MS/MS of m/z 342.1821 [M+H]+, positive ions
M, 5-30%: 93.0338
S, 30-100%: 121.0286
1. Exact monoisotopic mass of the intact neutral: 341.1739
2. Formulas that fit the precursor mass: C12H29ClN5O2P (+0.2 ppm), C16H30ClF2NS (-2.1 ppm), C19H23N3O3 (+2.6 ppm), C11H28ClN7OS (-4.8 ppm), C16H27N3O3S (-7.3 ppm); 41 CHNOPSFCl formulas within 10 ppm
3. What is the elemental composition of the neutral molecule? C19H23N3O3
4. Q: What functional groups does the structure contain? amide; phenol; benzene ring; pyrrolidine
5. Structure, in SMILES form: CC(C)c1noc(C23CCCC2CN(C(=O)c2cccc(O)c2)C3)n1
6. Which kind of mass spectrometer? Bruker timsTOF Pro 2
7. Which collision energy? 40 eV
8. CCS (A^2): 181.2
